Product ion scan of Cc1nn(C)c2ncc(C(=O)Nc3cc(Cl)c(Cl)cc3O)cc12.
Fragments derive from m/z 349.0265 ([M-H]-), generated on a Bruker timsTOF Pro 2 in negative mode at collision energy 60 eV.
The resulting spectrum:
≤ 5 %:
158.941 [C6HCl2O-] 137.976 [C6HClNO-] 129.993 246.971
5–30 %:
273.959 74.002 185.953 [C7H2Cl2NO-] 149.976 [C7HClNO-]
> 30 %:
201.946 [C7H2Cl2NO2-] 165.970 [C7HClNO2-]
